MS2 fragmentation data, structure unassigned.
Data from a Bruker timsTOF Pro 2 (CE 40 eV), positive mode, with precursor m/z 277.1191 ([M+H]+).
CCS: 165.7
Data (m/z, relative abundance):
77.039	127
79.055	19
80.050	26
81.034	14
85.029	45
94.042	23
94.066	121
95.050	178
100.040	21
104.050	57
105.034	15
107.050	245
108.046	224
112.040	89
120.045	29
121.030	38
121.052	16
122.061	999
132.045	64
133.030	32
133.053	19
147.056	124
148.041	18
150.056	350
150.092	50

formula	C14H16N2O4
smiles	CCOc1ccc(NC(=O)COc2cc(C)on2)cc1
